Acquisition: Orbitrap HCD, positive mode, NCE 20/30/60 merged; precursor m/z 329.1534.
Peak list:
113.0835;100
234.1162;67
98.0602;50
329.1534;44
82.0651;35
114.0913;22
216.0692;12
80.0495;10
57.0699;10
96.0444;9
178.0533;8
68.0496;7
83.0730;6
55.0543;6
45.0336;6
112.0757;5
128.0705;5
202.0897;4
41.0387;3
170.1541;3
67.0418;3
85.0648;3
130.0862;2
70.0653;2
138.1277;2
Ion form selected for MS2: [M+H]+
Monoisotopic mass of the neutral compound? 328.1457
Deduce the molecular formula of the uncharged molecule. C15H24N2O4S
Propose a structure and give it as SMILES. COC1CC(COc2cccnc2)N(S(=O)(=O)CC(C)C)C1
